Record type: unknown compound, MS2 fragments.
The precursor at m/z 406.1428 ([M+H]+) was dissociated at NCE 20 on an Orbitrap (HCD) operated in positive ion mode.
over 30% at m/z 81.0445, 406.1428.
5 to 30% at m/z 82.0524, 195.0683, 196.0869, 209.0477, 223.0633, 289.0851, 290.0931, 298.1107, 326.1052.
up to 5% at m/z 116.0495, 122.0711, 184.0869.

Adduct [M+H]+ -> M = 406.1428 - 1.0073 = 405.1355 Da
Accurate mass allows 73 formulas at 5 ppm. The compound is C22H20ClN5O (-0.3 ppm, 15 rings plus double bonds).
Peak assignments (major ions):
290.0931 C14H15ClN4O+, loss of C8H6N
289.0851 C14H14ClN4O+, loss of C8H7N
223.0633 C11H12ClN2O+, loss of C11H9N3
209.0477 C10H10ClN2O+, loss of C12H11N3
196.0869 C12H10N3+, loss of C10H11ClN2O
195.0683 C10H12ClN2+, loss of C12H9N3O
82.0524 C4H6N2+, loss of C18H15ClN3O
81.0445 C4H5N2+, loss of C18H16ClN3O
Structural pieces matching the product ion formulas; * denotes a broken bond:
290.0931 *n1cncc1CN1CCN(c2cccc(Cl)c2)C(=O)C1
289.0851 *n1cncc1CN1CCN(c2cccc(Cl)c2)C(=O)C1
223.0633 *CN1CCN(c2cccc(Cl)c2)C(=O)C1
209.0477 *N1CCN(c2cccc(Cl)c2)C(=O)C1
What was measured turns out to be N#Cc1ccc(Cn2cncc2CN2CCN(c3cccc(Cl)c3)C(=O)C2)cc1, i.e. C22H20ClN5O.
